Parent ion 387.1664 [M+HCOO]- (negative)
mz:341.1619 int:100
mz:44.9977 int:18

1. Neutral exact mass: 342.1692
2. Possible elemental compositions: C12H23N8O2P (+0.1 ppm), C18H22N4O3 (-2.9 ppm), C15H31FO3S2 (-4.9 ppm); 26 CHNOPSFCl formulas within 5 ppm
3. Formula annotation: C18H22N4O3
4. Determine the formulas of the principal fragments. 341.1619 C18H21N4O3-
5. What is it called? rac-N-[(1R,2R)-2-hydroxy-4-[(1H-pyrazol-1-yl)methyl]cyclopentyl]-2H,3H,4H-pyrano[2,3-b]pyridine-6-carboxamide
6. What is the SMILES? O=C(NC1CC(Cn2cccn2)CC1O)c1cnc2c(c1)CCCO2
7. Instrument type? Orbitrap ID-X
8. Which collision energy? NCE 20
